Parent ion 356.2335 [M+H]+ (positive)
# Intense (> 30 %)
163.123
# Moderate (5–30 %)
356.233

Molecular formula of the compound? C21H29N3O2. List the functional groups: amide; benzene ring; pyrazole. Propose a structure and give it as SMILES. CC(C)Oc1cccc(CC(=O)NC2CCCc3cn(C(C)C)nc32)c1. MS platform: Orbitrap ID-X. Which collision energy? NCE 20.
